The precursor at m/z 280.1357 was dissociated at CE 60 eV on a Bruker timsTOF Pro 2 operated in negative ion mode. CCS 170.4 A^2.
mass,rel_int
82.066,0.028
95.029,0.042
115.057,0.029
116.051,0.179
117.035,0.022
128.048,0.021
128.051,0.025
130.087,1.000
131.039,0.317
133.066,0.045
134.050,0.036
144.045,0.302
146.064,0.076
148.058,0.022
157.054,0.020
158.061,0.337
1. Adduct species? [M-H]-
2. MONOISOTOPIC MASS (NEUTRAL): 281.1427
3. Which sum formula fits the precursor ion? C15H19FNO3-
4. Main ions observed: 158.061 C10H8NO-; 144.045 C9H6NO-; 133.066 C9H9O-; 130.087 C6H12NO2-; 95.029 C6H4F-
5. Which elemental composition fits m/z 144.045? C9H6NO-
6. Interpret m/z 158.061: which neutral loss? C5H11FO2
7. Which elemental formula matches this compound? C15H20FNO3
8. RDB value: 6
9. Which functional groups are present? carboxylic acid; amide; benzene ring; aryl fluoride
10. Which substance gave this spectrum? (2S,3S)-2-[2-(2-fluorophenyl)propanamido]-3-methylpentanoic acid
11. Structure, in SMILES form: CCC(C)C(NC(=O)C(C)c1ccccc1F)C(=O)O
